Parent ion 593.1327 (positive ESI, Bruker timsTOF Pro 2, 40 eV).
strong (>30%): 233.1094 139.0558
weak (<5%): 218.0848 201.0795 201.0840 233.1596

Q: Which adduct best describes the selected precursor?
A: [2M+H]+
Q: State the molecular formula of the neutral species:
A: C13H13FN2O3S
Q: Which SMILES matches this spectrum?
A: COc1ccc(CS(=O)(=O)c2ncc(C)cn2)cc1F
Q: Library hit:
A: 2-[(3-fluoro-4-methoxyphenyl)methanesulfonyl]-5-methylpyrimidine
